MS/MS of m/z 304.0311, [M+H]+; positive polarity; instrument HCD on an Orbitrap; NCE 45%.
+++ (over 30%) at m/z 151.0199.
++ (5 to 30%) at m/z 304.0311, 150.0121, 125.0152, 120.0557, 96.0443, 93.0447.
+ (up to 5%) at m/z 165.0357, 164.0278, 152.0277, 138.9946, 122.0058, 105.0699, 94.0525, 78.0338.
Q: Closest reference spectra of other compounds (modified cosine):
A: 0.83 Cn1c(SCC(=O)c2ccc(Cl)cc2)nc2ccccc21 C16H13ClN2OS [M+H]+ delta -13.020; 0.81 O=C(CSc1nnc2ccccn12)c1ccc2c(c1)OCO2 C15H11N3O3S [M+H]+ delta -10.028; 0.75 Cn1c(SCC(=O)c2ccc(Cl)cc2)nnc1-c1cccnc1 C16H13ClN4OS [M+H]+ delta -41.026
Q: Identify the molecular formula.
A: C14H10ClN3OS
Q: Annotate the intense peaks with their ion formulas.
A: 151.0199 C6H5N3S+; 150.0121 C6H4N3S+; 125.0152 C7H6Cl+; 120.0557 C6H6N3+
Q: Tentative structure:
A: O=C(CSc1nnc2ccccn12)c1ccc(Cl)cc1
